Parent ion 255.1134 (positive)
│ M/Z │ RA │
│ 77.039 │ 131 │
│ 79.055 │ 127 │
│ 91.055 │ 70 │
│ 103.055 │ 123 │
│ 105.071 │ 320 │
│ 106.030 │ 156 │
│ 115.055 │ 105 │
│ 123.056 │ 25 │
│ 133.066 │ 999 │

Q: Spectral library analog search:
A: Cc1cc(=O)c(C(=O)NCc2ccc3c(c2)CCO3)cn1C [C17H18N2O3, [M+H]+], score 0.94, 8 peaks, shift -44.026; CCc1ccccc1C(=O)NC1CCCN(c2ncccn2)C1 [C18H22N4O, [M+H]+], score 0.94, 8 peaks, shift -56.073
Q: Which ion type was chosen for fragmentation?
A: [M+H]+
Q: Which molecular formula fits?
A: C15H14N2O2
Q: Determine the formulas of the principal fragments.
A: 133.066 C9H9O+; 106.030 C6H4NO+; 105.071 C8H9+
Q: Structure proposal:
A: N#Cc1ccc(CNC2c3ccccc3CC2O)o1
Q: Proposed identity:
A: 5-{[(2-hydroxy-2,3-dihydro-1H-inden-1-yl)amino]methyl}furan-2-carbonitrile
Q: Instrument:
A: Bruker timsTOF Pro 2
Q: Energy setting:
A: 20/40/60 eV combined
Q: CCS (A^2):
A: 162.1
